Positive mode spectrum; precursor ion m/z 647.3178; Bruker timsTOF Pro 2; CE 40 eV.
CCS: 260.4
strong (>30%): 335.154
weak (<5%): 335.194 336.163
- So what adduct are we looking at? [2M+Na]+
- Top-ranked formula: C16H22F2N2O2
